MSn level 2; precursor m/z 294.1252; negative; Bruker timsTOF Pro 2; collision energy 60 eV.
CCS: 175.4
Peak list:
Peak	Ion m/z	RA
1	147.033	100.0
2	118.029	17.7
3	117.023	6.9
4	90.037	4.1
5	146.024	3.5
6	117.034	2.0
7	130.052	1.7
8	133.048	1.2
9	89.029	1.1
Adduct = [M-H]-
Formula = C17H17N3O2
Groups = phenol; tertiary amine; benzene ring; pyridine; pyrrolidine
Smiles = Oc1ccc2nc(CN3CCC(c4cccnc4)C3)oc2c1
Name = 2-{[3-(pyridin-3-yl)pyrrolidin-1-yl]methyl}-1,3-benzoxazol-6-ol
